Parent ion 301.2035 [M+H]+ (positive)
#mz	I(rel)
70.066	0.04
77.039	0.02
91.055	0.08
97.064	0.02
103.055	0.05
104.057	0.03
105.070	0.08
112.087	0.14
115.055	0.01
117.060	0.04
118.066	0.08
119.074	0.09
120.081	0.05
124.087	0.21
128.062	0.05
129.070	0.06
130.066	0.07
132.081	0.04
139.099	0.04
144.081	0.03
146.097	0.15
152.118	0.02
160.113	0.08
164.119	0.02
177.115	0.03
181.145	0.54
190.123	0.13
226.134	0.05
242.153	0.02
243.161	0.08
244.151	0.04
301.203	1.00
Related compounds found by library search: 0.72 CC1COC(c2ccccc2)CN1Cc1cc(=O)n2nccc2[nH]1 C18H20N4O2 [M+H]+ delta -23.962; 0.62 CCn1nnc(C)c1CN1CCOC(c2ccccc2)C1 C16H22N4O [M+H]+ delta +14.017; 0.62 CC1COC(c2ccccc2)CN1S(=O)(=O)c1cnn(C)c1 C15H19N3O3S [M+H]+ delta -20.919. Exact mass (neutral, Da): 300.1950. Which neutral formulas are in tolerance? C11H26F2N4O3 (-3.6 ppm), C17H24N4O (+4.0 ppm), C17H32S2 (+5.6 ppm), C14H28N4OS (-7.2 ppm); 11 CHNOPSFCl formulas within 10 ppm. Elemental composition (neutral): C17H24N4O. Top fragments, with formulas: 181.145 C9H17N4+, 146.097 C10H12N+, 124.087 C6H10N3+. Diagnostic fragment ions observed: 91.055 = benzyl/tropylium. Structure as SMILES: CC(C)c1nc(CN2CC(c3ccccc3)OCC2C)n[nH]1. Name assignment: 5-methyl-2-phenyl-4-{[5-(propan-2-yl)-1H-1,2,4-triazol-3-yl]methyl}morpholine. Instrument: Bruker timsTOF Pro 2. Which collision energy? stepped 20/40/60 eV.
